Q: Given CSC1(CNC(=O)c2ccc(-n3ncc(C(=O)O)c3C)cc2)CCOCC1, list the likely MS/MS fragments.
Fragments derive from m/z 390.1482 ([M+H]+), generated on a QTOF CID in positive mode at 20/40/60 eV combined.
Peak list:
strong (over 30%): 229.0614 [C12H9N2O3+] 390.1485 [C19H24N3O4S+]
medium (5 to 30%): 97.0652 [C6H9O+] 155.0610 [C10H7N2+] 201.0666 [C11H9N2O2+] 202.0742 [C11H10N2O2+] 246.0882 [C12H12N3O3+] 342.1452 [C18H20N3O4+]
CCS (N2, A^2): 207.8
